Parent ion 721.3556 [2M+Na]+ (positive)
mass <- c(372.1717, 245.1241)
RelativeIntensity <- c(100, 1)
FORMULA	C18H27N3O2S
PRECURSOR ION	C36H54N6NaO4S2+
INSTRUMENT	Bruker timsTOF Pro 2
COLLISION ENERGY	60 eV
CCS	263.2
